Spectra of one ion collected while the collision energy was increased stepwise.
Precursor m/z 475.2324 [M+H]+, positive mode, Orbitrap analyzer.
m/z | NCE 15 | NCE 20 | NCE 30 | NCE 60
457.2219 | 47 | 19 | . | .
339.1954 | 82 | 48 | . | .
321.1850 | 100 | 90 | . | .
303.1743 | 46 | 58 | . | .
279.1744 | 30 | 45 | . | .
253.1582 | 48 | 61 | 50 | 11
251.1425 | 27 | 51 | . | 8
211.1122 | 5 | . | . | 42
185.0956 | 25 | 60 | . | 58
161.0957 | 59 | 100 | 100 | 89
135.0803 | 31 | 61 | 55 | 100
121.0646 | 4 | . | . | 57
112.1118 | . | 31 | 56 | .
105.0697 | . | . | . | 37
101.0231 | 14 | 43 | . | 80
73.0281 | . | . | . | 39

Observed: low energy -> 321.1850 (C22H25O2+) base peak; high energy -> 135.0803 (C9H11O+) base peak.
For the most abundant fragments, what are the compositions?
457.2219 C26H33O7+; 339.1954 C22H27O3+; 321.1850 C22H25O2+; 303.1743 C22H23O+; 279.1744 C20H23O+; 253.1582 C18H21O+; 251.1425 C18H19O+; 211.1122 C15H15O+
Which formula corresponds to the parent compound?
C26H34O8
Compound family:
Steroids and steroid derivatives / Pregnane steroids
Putative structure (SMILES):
CC1CC2C(C(O)CC3(C)C2CCC3(O)C(=O)COC(=O)CCC(=O)O)C2(C)C=CC(=O)C=C12
Which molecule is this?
Methylprednisolone hemisuccinate
